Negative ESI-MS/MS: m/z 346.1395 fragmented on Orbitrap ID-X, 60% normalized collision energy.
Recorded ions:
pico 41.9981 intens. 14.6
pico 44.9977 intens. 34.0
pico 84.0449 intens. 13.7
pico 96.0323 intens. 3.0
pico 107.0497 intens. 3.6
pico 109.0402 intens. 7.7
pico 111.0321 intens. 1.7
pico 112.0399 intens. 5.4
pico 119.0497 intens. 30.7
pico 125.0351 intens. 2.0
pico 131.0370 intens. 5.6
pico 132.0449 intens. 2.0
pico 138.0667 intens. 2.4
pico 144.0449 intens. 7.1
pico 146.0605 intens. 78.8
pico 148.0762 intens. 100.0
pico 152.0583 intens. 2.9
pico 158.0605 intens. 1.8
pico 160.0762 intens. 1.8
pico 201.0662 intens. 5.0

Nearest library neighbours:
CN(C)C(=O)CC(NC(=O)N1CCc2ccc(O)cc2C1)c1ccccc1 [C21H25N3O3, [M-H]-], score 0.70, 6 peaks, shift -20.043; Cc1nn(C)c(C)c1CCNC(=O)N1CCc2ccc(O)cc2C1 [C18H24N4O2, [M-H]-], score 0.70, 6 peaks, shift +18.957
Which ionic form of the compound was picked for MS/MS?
[M+HCOO]-
What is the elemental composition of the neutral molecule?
C16H19N3O3
Annotate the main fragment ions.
148.0762 C9H10NO-; 146.0605 C9H8NO-; 119.0497 C8H7O-
Fingerprint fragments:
41.9981 = cyanate
Contained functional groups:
phenol; urea; benzene ring
Connectivity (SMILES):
CCc1onc(C)c1NC(=O)N1CCc2ccc(O)cc2C1
